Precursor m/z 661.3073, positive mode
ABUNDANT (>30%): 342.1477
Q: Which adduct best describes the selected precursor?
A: [2M+Na]+
Q: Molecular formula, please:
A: C18H22FNO3
Q: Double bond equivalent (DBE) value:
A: 8
Q: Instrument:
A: Bruker timsTOF Pro 2
Q: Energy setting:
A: 20 eV
Q: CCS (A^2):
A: 259.2
